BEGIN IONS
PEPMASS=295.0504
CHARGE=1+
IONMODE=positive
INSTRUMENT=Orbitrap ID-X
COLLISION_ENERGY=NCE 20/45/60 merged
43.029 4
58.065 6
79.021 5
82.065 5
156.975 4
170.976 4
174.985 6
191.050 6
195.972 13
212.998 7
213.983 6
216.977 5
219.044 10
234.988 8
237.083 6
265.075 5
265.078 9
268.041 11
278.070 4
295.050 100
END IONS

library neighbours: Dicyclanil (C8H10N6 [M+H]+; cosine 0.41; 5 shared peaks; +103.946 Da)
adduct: [M+H]+
formula: C13H12Cl2N4
class: Pyrimidines and pyrimidine derivatives
smiles: Nc1nc(NC2CC2)cc(-c2cccc(Cl)c2Cl)n1
